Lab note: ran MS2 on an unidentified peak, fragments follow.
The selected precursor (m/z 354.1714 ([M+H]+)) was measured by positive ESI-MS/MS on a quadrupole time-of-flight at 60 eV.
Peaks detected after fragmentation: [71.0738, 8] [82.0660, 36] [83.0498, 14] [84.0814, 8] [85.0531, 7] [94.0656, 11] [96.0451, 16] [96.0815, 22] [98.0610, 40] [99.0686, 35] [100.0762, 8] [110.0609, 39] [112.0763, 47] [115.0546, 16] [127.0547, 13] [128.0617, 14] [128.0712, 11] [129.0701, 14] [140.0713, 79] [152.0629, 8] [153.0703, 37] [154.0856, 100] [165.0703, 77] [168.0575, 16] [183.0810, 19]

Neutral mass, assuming [M+H]+: 354.1714 - 1.0073 = 353.1641 Da.
48 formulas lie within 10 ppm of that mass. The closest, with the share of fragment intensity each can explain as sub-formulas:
C12H28N5O3PS -2.6 ppm, 94%
C21H23NO4 +4.0 ppm, 100%
C11H21F2N7O4 +5.1 ppm, 92%
C21H23NO4 explains the most fragment signal, so it is taken as the formula (+4.0 ppm, 11 rings plus double bonds).
Product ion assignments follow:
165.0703 C13H9+, loss of C8H15NO4
154.0856 C8H12NO2+, loss of C13H12O2
153.0703 C12H9+, loss of C9H15NO4
140.0713 C7H10NO2+, loss of C14H14O2
112.0763 C6H10NO+, loss of C15H14O3
110.0609 C6H8NO+, loss of C15H16O3
99.0686 C5H9NO+, loss of C16H15O3
98.0610 C5H8NO+, loss of C16H16O3
82.0660 C5H8N+, loss of C16H16O4
Fragmentation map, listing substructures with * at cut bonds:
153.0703 *c1ccccc1-c1ccccc1
140.0713 *N1CCOCC12CCOC2
Solution: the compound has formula C21H23NO4 and SMILES O=C(COc1ccccc1-c1ccccc1)N1CCOCC12CCOC2.
